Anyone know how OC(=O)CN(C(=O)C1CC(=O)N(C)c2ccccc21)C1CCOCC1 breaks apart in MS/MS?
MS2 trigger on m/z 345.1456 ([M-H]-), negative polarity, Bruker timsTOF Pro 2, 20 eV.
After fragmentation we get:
big peaks (30-100%): 345.146, 301.156, 158.082
mid-size peaks (5-30%): 327.135, 217.099
Collision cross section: 264.6
